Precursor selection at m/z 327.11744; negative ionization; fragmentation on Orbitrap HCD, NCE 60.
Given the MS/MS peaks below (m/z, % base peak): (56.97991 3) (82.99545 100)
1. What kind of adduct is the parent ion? [M-H]-
2. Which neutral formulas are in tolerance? C18H20N2O2S (+0.5 ppm), C14H23ClF2O4 (-1.8 ppm), C10H24N4O4S2 (+2.5 ppm), C13H15F3N6O (-3.7 ppm), C12H23Cl2FN4O (+4.3 ppm); 29 CHNOPSFCl formulas within 5 ppm
3. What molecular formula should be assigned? C18H20N2O2S
4. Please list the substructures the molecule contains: amide; benzene ring; piperidine; thiophene
5. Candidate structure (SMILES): CC1CCN(C(=O)c2cccc(NC(=O)c3cccs3)c2)CC1
